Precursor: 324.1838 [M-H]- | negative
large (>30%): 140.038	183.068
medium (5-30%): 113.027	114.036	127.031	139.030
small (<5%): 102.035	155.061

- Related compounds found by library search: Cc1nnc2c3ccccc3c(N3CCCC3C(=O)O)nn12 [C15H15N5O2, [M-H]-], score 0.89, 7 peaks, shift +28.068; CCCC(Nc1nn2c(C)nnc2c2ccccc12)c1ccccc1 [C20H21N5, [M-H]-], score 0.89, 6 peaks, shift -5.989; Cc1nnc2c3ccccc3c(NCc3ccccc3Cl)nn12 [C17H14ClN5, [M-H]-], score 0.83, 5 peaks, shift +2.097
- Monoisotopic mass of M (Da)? 325.1903
- Give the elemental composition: C18H23N5O
- Which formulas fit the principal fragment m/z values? 183.068 C10H7N4-, 140.038 C9H4N2-, 139.030 C9H3N2-, 102.035 C7H4N-
- Report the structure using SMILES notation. c1(C)nnc(-c2cccc(C#N)c2)n1C(C)C(=O)NC(C)(C)CC
- MS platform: Bruker timsTOF Pro 2
- Which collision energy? 60 eV
- Collision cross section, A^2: 186.1
